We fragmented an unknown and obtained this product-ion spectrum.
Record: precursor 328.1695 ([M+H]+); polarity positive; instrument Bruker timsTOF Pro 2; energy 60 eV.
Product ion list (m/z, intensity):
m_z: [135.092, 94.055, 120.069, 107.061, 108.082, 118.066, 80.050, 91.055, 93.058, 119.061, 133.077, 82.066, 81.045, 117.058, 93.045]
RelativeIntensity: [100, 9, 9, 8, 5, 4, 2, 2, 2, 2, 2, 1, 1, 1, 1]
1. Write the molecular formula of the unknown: C15H25N3O3S
2. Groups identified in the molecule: sulfonamide, imidazole
3. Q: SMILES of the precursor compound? C1CCn2cc(CN(C)S(=O)(=O)CCC3CCCO3)nc2C1
